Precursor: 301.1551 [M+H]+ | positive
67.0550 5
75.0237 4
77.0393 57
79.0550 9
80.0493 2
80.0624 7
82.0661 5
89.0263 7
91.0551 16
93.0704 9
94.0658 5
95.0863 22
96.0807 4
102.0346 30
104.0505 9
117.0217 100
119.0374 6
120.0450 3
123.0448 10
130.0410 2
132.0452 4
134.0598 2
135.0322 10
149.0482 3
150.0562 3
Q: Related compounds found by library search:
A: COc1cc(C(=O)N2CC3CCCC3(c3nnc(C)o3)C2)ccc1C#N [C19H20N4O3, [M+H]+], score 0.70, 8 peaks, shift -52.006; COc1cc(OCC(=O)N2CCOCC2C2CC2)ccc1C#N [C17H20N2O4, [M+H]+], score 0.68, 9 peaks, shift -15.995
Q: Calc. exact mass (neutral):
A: 300.1474
Q: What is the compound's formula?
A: C17H20N2O3
Q: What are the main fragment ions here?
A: 117.0217 C7H3NO+, 102.0346 C7H4N+, 95.0863 C7H11+, 91.0551 C7H7+, 77.0393 C6H5+
Q: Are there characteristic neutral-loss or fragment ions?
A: 77.0393 = phenyl
Q: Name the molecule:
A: 2-(4-cyano-3-methoxyphenoxy)-N-(dicyclopropylmethyl)acetamide
Q: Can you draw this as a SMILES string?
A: COc1cc(OCC(=O)NC(C2CC2)C2CC2)ccc1C#N
Q: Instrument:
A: Bruker timsTOF Pro 2
Q: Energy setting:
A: 60 eV
Q: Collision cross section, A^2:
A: 180.2
